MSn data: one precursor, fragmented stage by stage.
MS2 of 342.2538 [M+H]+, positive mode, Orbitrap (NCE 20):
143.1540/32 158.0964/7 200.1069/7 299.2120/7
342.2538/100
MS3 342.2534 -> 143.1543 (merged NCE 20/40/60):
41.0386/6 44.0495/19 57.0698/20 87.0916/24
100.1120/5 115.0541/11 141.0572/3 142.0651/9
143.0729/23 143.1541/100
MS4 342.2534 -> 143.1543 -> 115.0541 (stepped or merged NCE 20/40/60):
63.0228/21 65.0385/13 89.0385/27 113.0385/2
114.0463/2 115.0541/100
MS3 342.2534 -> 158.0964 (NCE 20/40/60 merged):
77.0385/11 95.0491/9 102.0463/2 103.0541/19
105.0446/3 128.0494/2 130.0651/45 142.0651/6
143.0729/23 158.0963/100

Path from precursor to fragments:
C21H32N3O+ -(C13H13NO)-> C8H19N2+
C21H32N3O+ -(C10H20N2O)-> C11H12N+
Predicted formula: C21H31N3O
Give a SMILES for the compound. CCn1ccc2ccc(CCC(=O)N3CCN(CC(C)C)CC3)cc21
Best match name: 3-(1-ETHYL-1H-INDOL-6-YL)-1-[4-(2-METHYLPROPYL)PIPERAZIN-1-YL]PROPAN-1-ONE
